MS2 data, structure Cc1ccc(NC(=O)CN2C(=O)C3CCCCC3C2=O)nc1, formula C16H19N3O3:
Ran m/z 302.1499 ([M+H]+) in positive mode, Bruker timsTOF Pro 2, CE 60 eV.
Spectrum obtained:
major (30-100%): m/z 79.055; 81.070; 92.050; 95.049; 109.076
moderate (5-30%): m/z 65.039; 67.055; 77.039; 91.054; 93.070; 95.086; 109.065; 110.061; 110.097; 121.076
